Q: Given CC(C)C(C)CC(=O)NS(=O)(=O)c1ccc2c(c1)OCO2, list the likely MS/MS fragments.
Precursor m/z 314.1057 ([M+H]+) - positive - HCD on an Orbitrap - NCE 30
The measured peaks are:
79.0210	82
85.1010	122	C6H13+
95.0854	466	C7H11+
121.0284	113	C7H5O2+
122.0362	69	C7H6O2+
136.0392	125
137.0233	144
139.0389	94
146.0963	215
184.9903	999	C7H5O4S+
202.0172	165	C7H8NO4S+
229.0974	621
230.1007	122
